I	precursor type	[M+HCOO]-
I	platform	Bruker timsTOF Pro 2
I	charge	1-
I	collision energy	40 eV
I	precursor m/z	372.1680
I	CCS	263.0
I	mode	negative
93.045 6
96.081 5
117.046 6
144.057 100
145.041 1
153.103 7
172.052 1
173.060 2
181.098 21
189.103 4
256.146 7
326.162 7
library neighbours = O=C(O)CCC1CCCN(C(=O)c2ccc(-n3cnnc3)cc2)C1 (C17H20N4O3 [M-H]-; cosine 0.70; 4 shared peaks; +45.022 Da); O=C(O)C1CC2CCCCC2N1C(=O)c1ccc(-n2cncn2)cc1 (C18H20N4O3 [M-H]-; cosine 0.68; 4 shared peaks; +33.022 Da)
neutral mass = 327.1695
formula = C17H21N5O2
fragments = 326.162 C17H20N5O2-; 256.146 C15H18N3O-; 181.098 C9H13N2O2-; 153.103 C8H13N2O-; 144.057 C8H6N3-
smiles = CCC1(CC)CNC(=O)C1NC(=O)c1cnn(-c2cccnc2)c1
